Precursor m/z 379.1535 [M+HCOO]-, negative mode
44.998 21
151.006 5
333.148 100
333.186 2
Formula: C17H23ClN4O
Precursor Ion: C18H24ClN4O3-
Fragments: 333.148 C17H22ClN4O-
Smiles: CC(C)(C)CC(C)(C)NC(=O)c1cc(-n2cnnc2)ccc1Cl
Instrument: Orbitrap ID-X
Collision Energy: 15% (normalized)
